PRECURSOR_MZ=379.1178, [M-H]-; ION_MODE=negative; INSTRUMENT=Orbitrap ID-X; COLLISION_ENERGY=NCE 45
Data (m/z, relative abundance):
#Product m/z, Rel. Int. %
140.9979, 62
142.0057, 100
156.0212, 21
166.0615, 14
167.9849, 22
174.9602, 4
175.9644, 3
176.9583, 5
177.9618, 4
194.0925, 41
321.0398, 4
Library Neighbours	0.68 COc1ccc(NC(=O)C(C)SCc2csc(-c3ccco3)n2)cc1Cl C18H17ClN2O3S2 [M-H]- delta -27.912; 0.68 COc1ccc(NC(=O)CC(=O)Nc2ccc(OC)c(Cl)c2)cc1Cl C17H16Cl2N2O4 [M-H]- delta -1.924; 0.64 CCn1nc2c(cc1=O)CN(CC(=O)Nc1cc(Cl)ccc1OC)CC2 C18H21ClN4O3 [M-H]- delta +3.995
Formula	C17H21ClN4O4
Smiles	COc1ccc(Cl)cc1NC(=O)CN1CCC2(CC1)NC(=O)N(C)C2=O
